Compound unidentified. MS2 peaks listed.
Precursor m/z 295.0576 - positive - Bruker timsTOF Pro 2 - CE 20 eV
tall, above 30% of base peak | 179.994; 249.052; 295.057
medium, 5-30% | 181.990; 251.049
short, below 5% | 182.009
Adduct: [M+H]+
Formula: C13H14N2O2S2
Smiles: O=C(O)C1CCCN1Cc1csc(-c2cccs2)n1
